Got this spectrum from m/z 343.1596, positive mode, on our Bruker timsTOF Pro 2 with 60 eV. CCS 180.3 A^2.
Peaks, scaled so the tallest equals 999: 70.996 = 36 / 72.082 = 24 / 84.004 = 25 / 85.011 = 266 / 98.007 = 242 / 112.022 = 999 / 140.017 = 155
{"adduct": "[M+H]+", "formula": "C18H22N4OS", "groups": "amide; tertiary amine; benzene ring; indole; thiazole", "smiles": "CN(C)CCn1ccc2ccc(NC(=O)CCc3cscn3)cc21"}
